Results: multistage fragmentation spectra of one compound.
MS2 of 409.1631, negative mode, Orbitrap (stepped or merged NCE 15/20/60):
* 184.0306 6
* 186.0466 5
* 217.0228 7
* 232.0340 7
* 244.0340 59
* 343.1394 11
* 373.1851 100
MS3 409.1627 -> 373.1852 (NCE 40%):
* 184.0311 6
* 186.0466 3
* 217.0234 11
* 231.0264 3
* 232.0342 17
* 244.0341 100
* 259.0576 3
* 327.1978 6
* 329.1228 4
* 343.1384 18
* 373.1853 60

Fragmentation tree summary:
C20H27ClFN4S- -(ClH)-> C20H26FN4S-
Adduct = [M+Cl]-
Formula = C20H27FN4S
Smiles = CCN(CC)CCCC(C)Nc1c(C#N)c(SC)nc2ccc(F)cc12
